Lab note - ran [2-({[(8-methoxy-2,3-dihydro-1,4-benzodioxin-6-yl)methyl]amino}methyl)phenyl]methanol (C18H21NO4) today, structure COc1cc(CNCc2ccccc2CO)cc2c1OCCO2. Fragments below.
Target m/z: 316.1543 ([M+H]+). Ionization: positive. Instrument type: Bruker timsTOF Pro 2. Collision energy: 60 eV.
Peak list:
77.039 ... 100
179.071 ... 52
153.055 ... 47
120.021 ... 45
92.026 ... 38
91.054 ... 22
138.032 ... 16
79.054 ... 16
110.036 ... 16
136.052 ... 14
161.060 ... 13
108.057 ... 12
